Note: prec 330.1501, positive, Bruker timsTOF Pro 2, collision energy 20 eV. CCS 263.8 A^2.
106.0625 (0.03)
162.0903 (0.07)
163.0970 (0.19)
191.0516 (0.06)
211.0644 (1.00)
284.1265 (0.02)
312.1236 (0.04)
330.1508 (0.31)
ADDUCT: [M+Na]+
CANDIDATE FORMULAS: C17H25NO2S (+0.9 ppm), C10H25N7S2 (-1.3 ppm), C14H23F2NO4 (+4.4 ppm); 18 CHNOPSFCl formulas within 10 ppm
FORMULA: C17H25NO2S
FRAGMENTS: 211.0644 C8H14NNaO2S+, 191.0516 C11H11OS+, 163.0970 C8H14NNaO+
SMILES: Cc1ccc(C)c(CS(=O)C(C)C(=O)NC2CCCC2)c1
NAME: N-cyclopentyl-2-[(2,5-dimethylphenyl)methanesulfinyl]propanamide
